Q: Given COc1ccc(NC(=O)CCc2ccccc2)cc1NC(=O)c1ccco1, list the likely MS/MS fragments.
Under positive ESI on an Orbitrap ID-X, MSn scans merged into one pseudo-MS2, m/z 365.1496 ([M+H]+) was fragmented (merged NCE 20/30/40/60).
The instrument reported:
• {65.038, 8}
• {67.042, 40}
• {82.065, 6}
• {92.049, 10}
• {93.045, 34}
• {94.052, 22}
• {95.013, 53}
• {95.036, 26}
• {105.070, 10}
• {110.060, 9}
• {122.047, 47}
• {137.071, 43}
• {165.066, 100}
• {233.092, 85}
• {297.124, 6}
• {365.149, 16}
